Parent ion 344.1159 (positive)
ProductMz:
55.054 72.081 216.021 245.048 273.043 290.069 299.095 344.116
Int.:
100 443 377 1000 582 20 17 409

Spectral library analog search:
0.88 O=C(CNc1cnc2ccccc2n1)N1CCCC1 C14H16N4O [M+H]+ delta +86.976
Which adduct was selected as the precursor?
[M+H]+
Neutral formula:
C18H18ClN3O2
Major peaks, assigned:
273.043 C14H10ClN2O2+, 245.048 C13H10ClN2O+, 216.021 C12H7ClNO+, 72.081 C4H10N+, 55.054 C4H7+
Can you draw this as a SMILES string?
O=C(CNC(=O)c1cncc(-c2ccc(Cl)cc2)c1)NCC1CC1
Instrument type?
Orbitrap ID-X
Energy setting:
NCE 20
